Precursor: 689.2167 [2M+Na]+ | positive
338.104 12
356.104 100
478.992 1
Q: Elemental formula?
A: C16H19N3O3S
Q: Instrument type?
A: Bruker timsTOF Pro 2
Q: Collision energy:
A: 60 eV
Q: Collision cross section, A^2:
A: 258.8
